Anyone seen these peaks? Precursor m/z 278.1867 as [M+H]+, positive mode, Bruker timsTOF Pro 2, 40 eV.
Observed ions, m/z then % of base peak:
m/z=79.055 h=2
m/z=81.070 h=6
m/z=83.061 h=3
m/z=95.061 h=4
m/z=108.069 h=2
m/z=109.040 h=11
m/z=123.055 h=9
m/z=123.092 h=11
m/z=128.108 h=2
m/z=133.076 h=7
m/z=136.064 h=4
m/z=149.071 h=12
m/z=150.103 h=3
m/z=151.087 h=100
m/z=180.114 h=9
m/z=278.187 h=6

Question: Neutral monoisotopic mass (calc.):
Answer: 277.1790
Question: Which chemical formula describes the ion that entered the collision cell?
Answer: C15H24N3O2+
Question: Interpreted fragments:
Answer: 180.114 C9H14N3O+, 151.087 C8H11N2O+, 149.071 C8H9N2O+, 123.092 C7H11N2+, 109.040 C5H5N2O+
Question: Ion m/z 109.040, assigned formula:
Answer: C5H5N2O+
Question: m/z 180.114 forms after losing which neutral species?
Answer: C6H10O
Question: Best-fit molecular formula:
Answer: C15H23N3O2
Question: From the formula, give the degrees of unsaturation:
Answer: 6
Question: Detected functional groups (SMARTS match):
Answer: amide; pyrazole
Question: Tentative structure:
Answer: Cc1n[nH]c(C(C)C)c1C(=O)N1CC2(CCOCC2)C1
Question: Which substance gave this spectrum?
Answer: 2-[3-methyl-5-(propan-2-yl)-1H-pyrazole-4-carbonyl]-7-oxa-2-azaspiro[3.5]nonane
